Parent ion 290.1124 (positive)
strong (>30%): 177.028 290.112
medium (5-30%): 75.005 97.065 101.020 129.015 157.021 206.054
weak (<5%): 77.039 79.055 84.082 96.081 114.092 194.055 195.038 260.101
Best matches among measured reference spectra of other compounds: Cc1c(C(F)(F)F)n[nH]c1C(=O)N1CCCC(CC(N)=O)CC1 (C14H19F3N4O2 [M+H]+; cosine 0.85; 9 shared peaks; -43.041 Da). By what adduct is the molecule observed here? [M+H]+. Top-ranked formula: C14H15N3O4. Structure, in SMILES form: N(C(=O)c1ccc(C(=O)O)cc1)C(C)(C)c1noc(C)n1. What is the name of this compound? 4-{[2-(5-methyl-1,2,4-oxadiazol-3-yl)propan-2-yl]carbamoyl}benzoic acid. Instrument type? Bruker timsTOF Pro 2. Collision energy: stepped 20/40/60 eV. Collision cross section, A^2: 162.9.
